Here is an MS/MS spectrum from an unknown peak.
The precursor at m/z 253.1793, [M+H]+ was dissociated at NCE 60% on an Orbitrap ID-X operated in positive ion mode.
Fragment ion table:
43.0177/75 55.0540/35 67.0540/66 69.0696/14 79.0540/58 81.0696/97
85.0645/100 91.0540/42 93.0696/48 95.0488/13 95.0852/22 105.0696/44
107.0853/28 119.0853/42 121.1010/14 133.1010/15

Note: [M+H]+ assumed; M = 253.1793 - 1.0073 = 252.1720 Da.
Mass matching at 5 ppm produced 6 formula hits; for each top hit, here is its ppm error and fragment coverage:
C9H25N4O2P +2.0 ppm, 33%
C15H24O3 -2.1 ppm, 100%
C8H21FN6O2 +4.1 ppm, 41%
C8H24N6OS -4.8 ppm, 31%
Best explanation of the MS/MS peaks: C15H24O3 (-2.1 ppm, RDBE 4).
Breaking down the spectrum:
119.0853 C9H11+, loss of C6H14O3
105.0696 C8H9+, loss of C7H16O3
93.0696 C7H9+, loss of C8H16O3
91.0540 C7H7+, loss of C8H18O3
85.0645 C5H9O+, loss of C10H16O2
81.0696 C6H9+, loss of C9H16O3
79.0540 C6H7+, loss of C9H18O3
67.0540 C5H7+, loss of C10H18O3
43.0177 C2H3O+, loss of C13H22O2
Annotation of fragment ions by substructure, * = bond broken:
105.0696 *C(=C)C=CC(*)C(C)C
93.0696 *C=CC(C*)C(C)C
85.0645 *C(=C)CCC(*)=O
79.0540 *C=CC(=C)CC*
The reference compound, C=C(C=CC(CCC(=O)O)C(C)C)CCC(C)=O, has the formula C15H24O3.
